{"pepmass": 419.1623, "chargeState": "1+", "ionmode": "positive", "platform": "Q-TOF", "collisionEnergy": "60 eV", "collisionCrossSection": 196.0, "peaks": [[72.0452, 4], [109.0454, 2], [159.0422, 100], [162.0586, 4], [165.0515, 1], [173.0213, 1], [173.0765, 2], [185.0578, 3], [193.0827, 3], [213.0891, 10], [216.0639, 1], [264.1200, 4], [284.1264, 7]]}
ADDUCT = [M+H]+
NEUTRAL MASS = 418.1538
PRECURSOR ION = C19H26F3N2O3S+
FRAGMENTS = 284.1264 C15H17F3NO+; 213.0891 C12H12F3+; 159.0422 C8H6F3+
FORMULA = C19H25F3N2O3S
RDBE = 7
GROUPS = amide, tertiary amine, benzene ring, trifluoromethyl
SMILES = O=C(NCCN1CCS(=O)(=O)CC1)C1(c2cccc(C(F)(F)F)c2)CCCC1
